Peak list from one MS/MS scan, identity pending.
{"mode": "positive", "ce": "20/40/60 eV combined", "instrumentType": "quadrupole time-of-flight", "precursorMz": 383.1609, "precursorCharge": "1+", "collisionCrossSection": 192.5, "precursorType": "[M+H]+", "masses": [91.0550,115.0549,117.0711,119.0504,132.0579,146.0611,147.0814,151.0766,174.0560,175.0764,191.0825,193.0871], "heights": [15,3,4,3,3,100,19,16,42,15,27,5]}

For [M+H]+ the neutral molecule weighs 383.1609 - 1.0073 = 382.1536.
109 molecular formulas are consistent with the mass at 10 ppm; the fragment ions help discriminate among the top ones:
C14H22N8O3S +0.2 ppm, 99%
C18H23FN2O6 -1.0 ppm, 99%
C21H22N2O5 +2.0 ppm, 99%
C14H20ClFN10 -2.3 ppm, 60%
C19H24F2N2O2S +2.5 ppm, 99%
Tie-break: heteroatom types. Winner C21H22N2O5 (+2.0 ppm, RDBE 12); runner-up C14H22N8O3S needs more element kinds.
Subformula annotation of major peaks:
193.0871 C11H13O3+, loss of C10H10N2O2
191.0825 C10H11N2O2+, loss of C11H12O3
175.0764 C11H11O2+, loss of C10H12N2O3
174.0560 C10H8NO2+, loss of C11H15NO3
151.0766 C9H11O2+, loss of C12H12N2O3
147.0814 C10H11O+, loss of C11H12N2O4
146.0611 C9H8NO+, loss of C12H15NO4
117.0711 C9H9+, loss of C12H14N2O5
91.0550 C7H7+, loss of C14H16N2O5; benzyl/tropylium
Substructures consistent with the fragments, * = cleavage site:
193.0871 *C(C)(CC(=O)O)c1cccc(OC)c1
191.0825 *NC(=O)CN1Cc2ccccc2C1=O
175.0764 *C(=O)CC(*)(C)c1cccc(OC)c1
174.0560 *C(=O)CN1Cc2ccccc2C1=O
ID: COc1cccc(C(C)(CC(=O)O)NC(=O)CN2Cc3ccccc3C2=O)c1  FORMULA: C21H22N2O5
